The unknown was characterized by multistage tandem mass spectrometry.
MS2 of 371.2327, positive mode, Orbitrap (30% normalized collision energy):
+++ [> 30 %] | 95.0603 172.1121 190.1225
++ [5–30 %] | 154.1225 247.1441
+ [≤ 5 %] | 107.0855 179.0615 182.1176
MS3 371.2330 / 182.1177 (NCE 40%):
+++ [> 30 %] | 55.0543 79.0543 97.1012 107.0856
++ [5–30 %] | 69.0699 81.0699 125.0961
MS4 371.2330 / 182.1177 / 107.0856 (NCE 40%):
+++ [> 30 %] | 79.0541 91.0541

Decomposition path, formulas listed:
C22H31N2O3+, minus C12H15NO gives C10H16NO2+, minus C2H5NO2 gives C8H11+
Which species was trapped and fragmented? [M+H]+. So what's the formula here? C22H30N2O3. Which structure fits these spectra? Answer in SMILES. O=C(CCC1CCCC1)NCC(=O)N1CCCC2(C1)OCc1ccccc12.
